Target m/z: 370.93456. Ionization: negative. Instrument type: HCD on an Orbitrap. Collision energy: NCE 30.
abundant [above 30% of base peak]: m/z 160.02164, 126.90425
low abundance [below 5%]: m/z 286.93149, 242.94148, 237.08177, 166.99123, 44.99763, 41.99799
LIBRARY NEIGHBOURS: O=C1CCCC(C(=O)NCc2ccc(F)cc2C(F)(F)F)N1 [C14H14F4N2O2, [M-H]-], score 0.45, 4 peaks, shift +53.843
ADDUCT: [M-H]-
FORMULA: C12H9IN2O2S
PRECURSOR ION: C12H8IN2O2S-
DIAGNOSTIC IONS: 126.90425 = iodide; 41.99799 = cyanate
GROUPS: amide; benzene ring; thiophene
SMILES: O=C(NNC(=O)c1ccccc1I)c1cccs1
